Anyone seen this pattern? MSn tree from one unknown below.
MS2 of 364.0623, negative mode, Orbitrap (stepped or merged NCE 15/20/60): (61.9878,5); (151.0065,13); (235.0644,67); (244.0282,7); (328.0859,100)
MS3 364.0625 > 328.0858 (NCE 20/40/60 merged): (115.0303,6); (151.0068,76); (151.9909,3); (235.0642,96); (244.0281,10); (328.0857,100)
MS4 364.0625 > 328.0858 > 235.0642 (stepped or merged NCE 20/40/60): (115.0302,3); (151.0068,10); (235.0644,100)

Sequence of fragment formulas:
C17H16Cl2N3O2- -(ClH)-> C17H15ClN3O2-
1. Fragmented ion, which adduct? [M+Cl]-
2. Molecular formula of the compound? C17H16ClN3O2
3. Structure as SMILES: CCCCC(=O)Nc1ccc(-c2nc3ncccc3o2)c(Cl)c1
4. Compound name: N-(3-chloro-4-[1,3]oxazolo[4,5-b]pyridin-2-ylphenyl)pentanamide
